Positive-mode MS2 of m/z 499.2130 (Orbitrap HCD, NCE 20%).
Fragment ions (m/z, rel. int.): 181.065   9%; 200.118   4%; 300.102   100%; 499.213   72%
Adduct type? [M+H]+. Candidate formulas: C24H28ClFN8O (-0.3 ppm), C32H26N4O2 (+0.3 ppm), C18H36Cl2N8O2S (-0.4 ppm), C26H36F2O3S2 (-3.4 ppm); 154 CHNOPSFCl formulas within 5 ppm. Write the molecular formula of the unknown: C32H26N4O2. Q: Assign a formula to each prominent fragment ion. 300.102 C20H14NO2+, 200.118 C12H14N3+, 181.065 C13H9O+. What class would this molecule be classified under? Anilides. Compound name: Conivaptan. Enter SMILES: Cc1nc2c([nH]1)CCN(C(=O)c1ccc(NC(=O)c3ccccc3-c3ccccc3)cc1)c1ccccc1-2.
